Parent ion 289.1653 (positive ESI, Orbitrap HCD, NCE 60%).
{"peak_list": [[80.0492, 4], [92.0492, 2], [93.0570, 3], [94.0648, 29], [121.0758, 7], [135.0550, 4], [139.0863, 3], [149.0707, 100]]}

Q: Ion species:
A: [M+H]+
Q: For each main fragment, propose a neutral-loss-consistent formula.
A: 149.0707 C8H9N2O+; 135.0550 C7H7N2O+; 121.0758 C7H9N2+; 94.0648 C6H8N+; 80.0492 C5H6N+
Q: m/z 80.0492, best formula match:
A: C5H6N+
Q: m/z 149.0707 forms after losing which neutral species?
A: C7H12N2O
Q: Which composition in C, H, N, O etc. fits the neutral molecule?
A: C15H20N4O2
Q: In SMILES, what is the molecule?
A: c1cc(C(=O)N2CCN(C3CC3)C(=O)C2)cnc1N(C)C
